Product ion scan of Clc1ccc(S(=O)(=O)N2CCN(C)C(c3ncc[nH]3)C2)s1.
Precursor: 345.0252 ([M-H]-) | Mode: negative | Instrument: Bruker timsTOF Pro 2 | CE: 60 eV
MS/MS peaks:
80.9809|393 C4HS-
91.0316|104
105.0326|33
107.0464|25
107.0488|81
115.0303|263
116.9573|253 C4H2ClS-
122.0730|32 C6H8N3-
131.9938|39 C4H6NS2-
159.0023|999
159.9520|34 C4H2NO2S2-
166.9750|28
173.0149|51
